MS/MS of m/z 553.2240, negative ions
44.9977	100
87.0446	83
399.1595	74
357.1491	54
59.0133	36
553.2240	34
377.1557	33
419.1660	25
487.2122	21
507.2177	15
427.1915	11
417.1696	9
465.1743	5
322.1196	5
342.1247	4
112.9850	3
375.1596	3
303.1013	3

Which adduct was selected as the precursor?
[M+HCOO]-
Formulas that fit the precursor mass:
C17H41ClN6O5S2 (-2.0 ppm), C27H34F2O7 (-2.9 ppm), C20H43Cl2FN4OS2 (+3.7 ppm), C24H34F5N2O2P (-4.0 ppm), C33H33ClN2O (-4.6 ppm); 156 CHNOPSFCl formulas within 5 ppm
Which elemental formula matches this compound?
C27H34F2O7
Give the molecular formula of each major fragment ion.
87.0446 C4H7O2-; 59.0133 C2H3O2-; 44.9977 CHO2-
If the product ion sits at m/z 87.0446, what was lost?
C24H28F2O7
Identify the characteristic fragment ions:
59.0133 = acetate or sugar cross-ring ion
From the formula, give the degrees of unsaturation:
10
Chemotaxonomic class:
Pregnane steroids
Substance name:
difluprednate
Any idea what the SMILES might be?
CCCC(=O)OC1(C(=O)COC(C)=O)CCC2C3CC(F)C4=CC(=O)C=CC4(C)C3(F)C(O)CC21C
Which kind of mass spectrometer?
Orbitrap ID-X
Energy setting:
stepped or merged NCE 20/30/60
